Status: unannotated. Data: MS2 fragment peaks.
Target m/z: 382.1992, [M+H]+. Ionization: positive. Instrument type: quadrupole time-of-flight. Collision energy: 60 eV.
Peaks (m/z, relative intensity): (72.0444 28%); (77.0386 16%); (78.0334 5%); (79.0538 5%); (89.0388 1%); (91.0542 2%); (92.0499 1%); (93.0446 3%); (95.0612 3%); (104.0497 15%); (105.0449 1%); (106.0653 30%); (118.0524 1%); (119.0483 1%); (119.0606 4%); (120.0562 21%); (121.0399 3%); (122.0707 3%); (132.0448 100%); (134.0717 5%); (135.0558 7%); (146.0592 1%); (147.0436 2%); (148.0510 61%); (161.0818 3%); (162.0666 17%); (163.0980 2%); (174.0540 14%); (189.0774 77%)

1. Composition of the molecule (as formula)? C19H23N7O2
2. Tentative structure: c1c(CNC(=O)c2cn(C)nc2-c2cnn(C)c2)cccc1NC(=O)N(C)C
